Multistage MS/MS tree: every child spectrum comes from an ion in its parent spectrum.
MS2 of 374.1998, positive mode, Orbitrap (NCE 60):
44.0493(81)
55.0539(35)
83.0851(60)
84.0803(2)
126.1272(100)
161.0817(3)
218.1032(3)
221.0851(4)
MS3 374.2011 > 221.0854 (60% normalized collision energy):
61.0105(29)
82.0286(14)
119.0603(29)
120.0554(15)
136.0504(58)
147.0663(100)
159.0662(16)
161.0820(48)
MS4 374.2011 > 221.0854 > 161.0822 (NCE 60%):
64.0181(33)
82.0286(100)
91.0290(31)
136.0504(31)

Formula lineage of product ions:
C19H28N5OS+ -(C9H15NO)-> C10H13N4S+ -(C2H4S)-> C8H9N4+
{"adduct": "[M+H]+", "formula": "C19H27N5OS", "smiles": "CN(Cc1nc(-c2ccc(N3CCSCC3)nc2)no1)C1CCCCC1"}
